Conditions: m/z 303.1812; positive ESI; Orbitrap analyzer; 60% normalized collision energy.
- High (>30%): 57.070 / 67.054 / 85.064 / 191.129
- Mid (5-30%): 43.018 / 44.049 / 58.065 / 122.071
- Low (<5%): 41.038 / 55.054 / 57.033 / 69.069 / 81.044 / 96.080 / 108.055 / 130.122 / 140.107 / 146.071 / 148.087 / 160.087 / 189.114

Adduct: [M+H]+. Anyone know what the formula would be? C16H22N4O2. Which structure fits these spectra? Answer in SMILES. O=C(C1CCCCO1)N1CC2CN(c3ncccn3)CC2C1. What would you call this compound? 2-[5-(oxane-2-carbonyl)-octahydropyrrolo[3,4-c]pyrrol-2-yl]pyrimidine.
